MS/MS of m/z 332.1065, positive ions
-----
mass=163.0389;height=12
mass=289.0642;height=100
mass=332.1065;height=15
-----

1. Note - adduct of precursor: [M+H]+
2. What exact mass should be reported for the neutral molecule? 331.0991
3. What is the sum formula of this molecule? C16H17N3O3S
4. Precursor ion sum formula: C16H18N3O3S+
5. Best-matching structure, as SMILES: CN1CCc2nc(NC(=O)c3ccc4c(c3)OCCO4)sc2C1
6. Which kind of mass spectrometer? Orbitrap ID-X
7. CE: NCE 15
